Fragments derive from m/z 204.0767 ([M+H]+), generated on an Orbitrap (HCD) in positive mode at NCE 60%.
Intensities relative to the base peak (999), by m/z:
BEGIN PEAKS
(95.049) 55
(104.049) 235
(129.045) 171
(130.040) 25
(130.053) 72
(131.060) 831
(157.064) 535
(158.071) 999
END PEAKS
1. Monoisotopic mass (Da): 203.0695
2. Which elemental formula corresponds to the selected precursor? C10H10N3O2+
3. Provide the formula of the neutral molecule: C10H9N3O2
4. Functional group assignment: carboxylic acid, aniline nitrogen, benzene ring, pyrimidine
5. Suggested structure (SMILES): O=C(O)CNc1ncnc2ccccc12
